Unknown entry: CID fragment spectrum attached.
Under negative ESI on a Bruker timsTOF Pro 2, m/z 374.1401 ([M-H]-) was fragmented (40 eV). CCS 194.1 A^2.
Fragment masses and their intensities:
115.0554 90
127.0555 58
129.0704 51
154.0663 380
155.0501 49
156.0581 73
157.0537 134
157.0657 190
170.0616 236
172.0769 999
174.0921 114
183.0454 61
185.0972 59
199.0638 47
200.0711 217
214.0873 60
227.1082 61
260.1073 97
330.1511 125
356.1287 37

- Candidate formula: C23H21NO4
- Enter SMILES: O=C(CC1(C(=O)O)Cc2ccccc2C1)NC(c1ccccc1)c1ccco1
